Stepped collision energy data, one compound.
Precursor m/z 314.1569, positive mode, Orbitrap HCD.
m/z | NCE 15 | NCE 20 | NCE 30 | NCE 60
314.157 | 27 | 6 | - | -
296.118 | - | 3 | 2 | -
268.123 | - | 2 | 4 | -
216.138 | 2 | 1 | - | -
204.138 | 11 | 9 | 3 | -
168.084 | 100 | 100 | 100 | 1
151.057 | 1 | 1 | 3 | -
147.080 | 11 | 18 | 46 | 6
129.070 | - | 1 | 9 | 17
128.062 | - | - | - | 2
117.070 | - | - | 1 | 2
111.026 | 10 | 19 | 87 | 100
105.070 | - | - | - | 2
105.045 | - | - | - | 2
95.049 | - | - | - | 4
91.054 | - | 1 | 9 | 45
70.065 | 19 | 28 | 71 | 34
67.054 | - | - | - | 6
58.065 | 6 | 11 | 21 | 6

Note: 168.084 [C9H14NS+] is the top peak at low CE, replaced by 111.026 [C6H7S+] once the energy is high.
{"adduct": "[M+H]+", "fragments": "204.138 C13H18NO+; 168.084 C9H14NS+; 147.080 C10H11O+; 129.070 C10H9+; 111.026 C6H7S+; 91.054 C7H7+; 70.065 C4H8N+; 58.065 C3H8N+", "formula": "C19H23NOS", "smiles": "C1CC1N(CCc1cccs1)C(=O)CCCc1ccccc1"}
